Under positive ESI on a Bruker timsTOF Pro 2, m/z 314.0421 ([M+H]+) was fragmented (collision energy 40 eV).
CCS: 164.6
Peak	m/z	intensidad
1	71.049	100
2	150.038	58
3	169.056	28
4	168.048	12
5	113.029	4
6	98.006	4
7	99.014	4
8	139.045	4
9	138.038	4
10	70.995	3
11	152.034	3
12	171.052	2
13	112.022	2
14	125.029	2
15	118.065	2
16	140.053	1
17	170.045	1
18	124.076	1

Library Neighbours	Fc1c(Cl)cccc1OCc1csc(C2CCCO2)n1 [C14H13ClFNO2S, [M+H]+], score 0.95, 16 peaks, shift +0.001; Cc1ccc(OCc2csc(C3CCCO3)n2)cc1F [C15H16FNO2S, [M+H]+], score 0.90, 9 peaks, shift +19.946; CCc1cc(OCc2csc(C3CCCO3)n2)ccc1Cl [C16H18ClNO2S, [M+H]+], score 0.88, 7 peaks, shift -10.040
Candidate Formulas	C15H11N3OS2 (+1.5 ppm), C7H12F5N3OS2 (+2.0 ppm), C14H13ClFNO2S (+2.8 ppm), C20H8FNS (-4.2 ppm), C9H13F2N3O3S2 (-5.8 ppm); 77 CHNOPSFCl formulas within 10 ppm
Formula	C14H13ClFNO2S
Precursor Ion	C14H14ClFNO2S+
Fragments	169.056 C8H11NOS+, 168.048 C8H10NOS+, 150.038 C8H8NS+, 113.029 C5H7NS+, 71.049 C4H7O+
Rdbe	8
Smiles	C1CCOC1c1nc(COc2cc(F)ccc2Cl)cs1
